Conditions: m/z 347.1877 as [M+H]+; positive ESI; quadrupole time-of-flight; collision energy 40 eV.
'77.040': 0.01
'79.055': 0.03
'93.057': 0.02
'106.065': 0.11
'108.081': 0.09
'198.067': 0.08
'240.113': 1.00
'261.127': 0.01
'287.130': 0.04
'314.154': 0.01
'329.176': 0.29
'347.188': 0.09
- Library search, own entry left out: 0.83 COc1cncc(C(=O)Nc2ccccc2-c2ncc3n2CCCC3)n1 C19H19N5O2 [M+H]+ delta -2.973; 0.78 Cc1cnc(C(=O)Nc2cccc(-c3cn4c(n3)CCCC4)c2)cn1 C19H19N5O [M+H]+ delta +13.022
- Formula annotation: C21H22N4O
- Which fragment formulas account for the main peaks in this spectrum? 329.176 C21H21N4+; 240.113 C14H14N3O+; 106.065 C7H8N+
- Predicted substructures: amide; benzene ring; pyridine; imidazole
- Name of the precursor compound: 6-ethyl-N-(2-{5H,6H,7H,8H-imidazo[1,5-a]pyridin-3-yl}phenyl)pyridine-2-carboxamide
- Assigned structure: c1ccc(NC(=O)c2cccc(CC)n2)c(-c2ncc3n2CCCC3)c1
